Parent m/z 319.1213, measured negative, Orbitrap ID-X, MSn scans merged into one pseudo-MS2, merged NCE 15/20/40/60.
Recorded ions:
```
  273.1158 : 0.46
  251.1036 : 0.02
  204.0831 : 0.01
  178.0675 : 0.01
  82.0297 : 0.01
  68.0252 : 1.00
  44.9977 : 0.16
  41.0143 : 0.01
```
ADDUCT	[M+HCOO]-
NEUTRAL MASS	274.1230
FORMULA	C14H15FN4O
SMILES	Cc1cc(C(=O)NC2CC(n3cncn3)C2)ccc1F
